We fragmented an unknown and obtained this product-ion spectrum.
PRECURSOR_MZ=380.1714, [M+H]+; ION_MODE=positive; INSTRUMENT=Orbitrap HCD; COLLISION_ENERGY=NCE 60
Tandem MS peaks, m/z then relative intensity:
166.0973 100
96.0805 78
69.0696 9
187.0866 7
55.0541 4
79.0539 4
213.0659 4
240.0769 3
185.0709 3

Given [M+H]+, one obtains M = 380.1714 - 1.0073 = 379.1641 Da.
Tolerance 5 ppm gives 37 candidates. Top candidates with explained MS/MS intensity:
C20H21N5O3 -0.8 ppm, 100%
C15H22ClN9O +1.4 ppm, 100%
C14H22N9O2P +1.9 ppm, 100%
C15H30ClN5S2 +2.7 ppm, 98%
C17H22FN5O4 -3.8 ppm, 99%
Result: C20H21N5O3 (-0.8 ppm, RDBE 13). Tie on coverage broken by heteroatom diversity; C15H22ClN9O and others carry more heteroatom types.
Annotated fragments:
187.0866 C11H11N2O+, loss of C9H11N3O2
166.0973 C8H12N3O+, loss of C12H10N2O2
79.0539 C6H7+, loss of C14H15N5O3
69.0696 C5H9+, loss of C15H13N5O3
55.0541 C4H7+, loss of C16H15N5O3
The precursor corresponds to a C20H21N5O3 species with structure O=C(Cn1nc2n(c1=O)CCCCC2)Nc1cnccc1Oc1ccccc1.
Caveat: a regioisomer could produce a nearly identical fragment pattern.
